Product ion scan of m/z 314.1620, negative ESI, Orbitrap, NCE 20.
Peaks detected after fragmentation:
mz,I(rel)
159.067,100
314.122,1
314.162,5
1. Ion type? [M-H]-
2. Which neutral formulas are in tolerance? C16H21N5O2 (-0.8 ppm), C8H23ClFN9O (-1.7 ppm), C13H22FN5O3 (-4.4 ppm); 12 CHNOPSFCl formulas within 5 ppm
3. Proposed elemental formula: C16H21N5O2
4. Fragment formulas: 159.067 C8H7N4-
5. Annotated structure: COCCC1(CNC(=O)Nc2cccc(-n3ccnn3)c2)CC1
